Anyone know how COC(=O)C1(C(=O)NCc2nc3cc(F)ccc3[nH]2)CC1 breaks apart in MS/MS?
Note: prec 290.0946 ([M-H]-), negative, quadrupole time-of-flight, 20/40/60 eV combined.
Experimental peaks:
tall [above 30% of base peak]: 190.0421 [C9H5FN3O-]
medium [5-30%]: 290.0946 [C14H13FN3O3-],258.0697 [C13H9FN3O2-],135.0369 [C7H4FN2-]
CCS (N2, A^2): 167.3
